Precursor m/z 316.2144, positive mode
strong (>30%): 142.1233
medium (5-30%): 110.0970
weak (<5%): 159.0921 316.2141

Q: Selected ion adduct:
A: [M+H]+
Q: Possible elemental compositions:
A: C15H30N3O2P (-1.4 ppm), C9H27ClFN9 (+2.9 ppm), C17H25N5O (+3.8 ppm), C17H33NS2 (+5.3 ppm); 10 CHNOPSFCl formulas within 10 ppm
Q: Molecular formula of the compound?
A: C17H25N5O
Q: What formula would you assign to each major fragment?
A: 142.1233 C8H16NO+, 110.0970 C7H12N+
Q: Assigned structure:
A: COCC1CCCN(Cc2nnnn2-c2c(C)cccc2C)C1
Q: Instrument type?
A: Bruker timsTOF Pro 2
Q: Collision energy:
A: 20/40/60 eV combined
